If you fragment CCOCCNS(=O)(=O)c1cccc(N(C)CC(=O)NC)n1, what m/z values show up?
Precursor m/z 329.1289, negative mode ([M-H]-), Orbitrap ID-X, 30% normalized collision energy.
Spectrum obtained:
# big peaks [>30%]
152.0380 / 219.1244 / 329.1287 / 180.1133 / 265.1662
# mid-size peaks [5-30%]
272.1067 / 178.0980 / 237.1351
